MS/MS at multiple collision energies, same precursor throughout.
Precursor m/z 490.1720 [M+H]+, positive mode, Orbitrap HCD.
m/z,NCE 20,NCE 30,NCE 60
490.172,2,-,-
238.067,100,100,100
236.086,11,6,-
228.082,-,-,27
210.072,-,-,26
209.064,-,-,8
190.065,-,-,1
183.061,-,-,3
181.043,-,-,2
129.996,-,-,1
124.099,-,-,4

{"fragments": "238.067 C15H9FNO+; 236.086 C11H14N3OS+; 210.072 C14H9FN+", "formula": "C26H24FN5O2S", "smiles": "O=C(c1ccc2c(ccn2-c2ccc(F)cc2)c1)N1CC(N2CCN(C(=O)c3nccs3)CC2)C1"}
